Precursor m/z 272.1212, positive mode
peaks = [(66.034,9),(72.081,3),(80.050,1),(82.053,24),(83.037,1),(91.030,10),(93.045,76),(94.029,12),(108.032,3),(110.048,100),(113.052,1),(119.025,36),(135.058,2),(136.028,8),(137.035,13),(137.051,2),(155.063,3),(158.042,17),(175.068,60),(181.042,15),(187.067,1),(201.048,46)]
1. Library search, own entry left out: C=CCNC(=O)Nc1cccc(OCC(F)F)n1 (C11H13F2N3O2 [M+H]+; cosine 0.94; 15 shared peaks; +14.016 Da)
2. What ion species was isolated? [M+H]+
3. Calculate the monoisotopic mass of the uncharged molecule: 271.1132
4. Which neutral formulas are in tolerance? C9H16F3N3O3 (-1.7 ppm), C12H15F2N3O2 (+2.5 ppm), C10H20F2NO3P (-3.6 ppm); 17 CHNOPSFCl formulas within 10 ppm
5. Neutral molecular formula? C12H15F2N3O2
6. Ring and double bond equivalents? 6
7. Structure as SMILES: O=C(NCC1CC1)Nc1cccc(OCC(F)F)n1
8. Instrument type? Bruker timsTOF Pro 2
9. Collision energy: 40 eV
10. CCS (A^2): 162.3
